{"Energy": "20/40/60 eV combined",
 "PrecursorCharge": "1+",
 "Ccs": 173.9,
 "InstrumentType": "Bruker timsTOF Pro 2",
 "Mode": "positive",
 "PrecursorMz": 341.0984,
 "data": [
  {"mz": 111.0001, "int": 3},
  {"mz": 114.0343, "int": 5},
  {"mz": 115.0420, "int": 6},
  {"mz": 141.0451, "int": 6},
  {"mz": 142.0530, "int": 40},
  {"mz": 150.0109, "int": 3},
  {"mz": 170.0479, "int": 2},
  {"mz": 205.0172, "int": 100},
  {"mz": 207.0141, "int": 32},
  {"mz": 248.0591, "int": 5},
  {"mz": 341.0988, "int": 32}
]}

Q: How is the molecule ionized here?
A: [M+H]+
Q: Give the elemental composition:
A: C15H15ClF2N4O
Q: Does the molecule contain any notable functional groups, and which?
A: amide, secondary amine, benzene ring, piperazine, pyrazole, aryl chloride
Q: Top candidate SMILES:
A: c1(-n2ccc(C(=O)N3CCNCC3C(F)F)n2)ccccc1Cl
